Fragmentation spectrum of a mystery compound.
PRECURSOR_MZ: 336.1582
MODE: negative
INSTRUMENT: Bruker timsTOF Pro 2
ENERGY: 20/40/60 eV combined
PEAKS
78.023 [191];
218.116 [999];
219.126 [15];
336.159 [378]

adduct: [M-H]-
formula: C17H19N7O
smiles: O=C(Cc1ccccc1)N1CCC(CNc2ccc3nnnn3n2)C1
